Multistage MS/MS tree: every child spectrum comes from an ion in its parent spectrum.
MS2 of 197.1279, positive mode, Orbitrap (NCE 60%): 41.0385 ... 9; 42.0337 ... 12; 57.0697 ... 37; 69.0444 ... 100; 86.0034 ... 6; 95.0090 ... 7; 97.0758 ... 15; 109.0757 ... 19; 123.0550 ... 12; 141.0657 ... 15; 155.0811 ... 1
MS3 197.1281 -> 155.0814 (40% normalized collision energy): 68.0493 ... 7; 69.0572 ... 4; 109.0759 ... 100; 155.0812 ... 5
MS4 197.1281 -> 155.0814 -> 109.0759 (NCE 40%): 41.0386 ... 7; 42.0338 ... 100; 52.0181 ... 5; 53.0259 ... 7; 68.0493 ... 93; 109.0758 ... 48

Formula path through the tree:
C10H17N2O2+ -(C3H6)-> C7H11N2O2+ -(CH2O2)-> C6H9N2+
Q: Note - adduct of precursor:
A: [M+H]+
Q: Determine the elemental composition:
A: C10H16N2O2
Q: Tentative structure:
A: CCc1c(C(=O)O)cnn1C(C)(C)C
